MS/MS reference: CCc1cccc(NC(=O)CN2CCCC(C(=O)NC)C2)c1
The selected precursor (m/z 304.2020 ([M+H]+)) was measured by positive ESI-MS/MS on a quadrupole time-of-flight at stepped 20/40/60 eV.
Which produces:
84.0812, 8 = C5H10N+ | 96.0810, 7 = C6H10N+ | 112.0761, 33 = C6H10NO+ | 124.0760, 15 = C7H10NO+ | 134.0968, 3 = C9H12N+ | 152.0712, 4 = C8H10NO2+ | 155.1185, 100 = C8H15N2O+ | 304.2031, 47 = C17H26N3O2+
Ion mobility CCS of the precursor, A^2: 180.6
